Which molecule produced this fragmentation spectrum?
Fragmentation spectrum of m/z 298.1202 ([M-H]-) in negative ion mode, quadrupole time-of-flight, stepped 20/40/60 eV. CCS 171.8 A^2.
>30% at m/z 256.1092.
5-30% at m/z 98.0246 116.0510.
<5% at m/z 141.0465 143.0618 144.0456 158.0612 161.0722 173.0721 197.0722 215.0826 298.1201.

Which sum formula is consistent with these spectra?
C16H17N3O3
Tentative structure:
CC(=O)N1c2ccccc2CC1C(=O)NCc1cc(C)no1
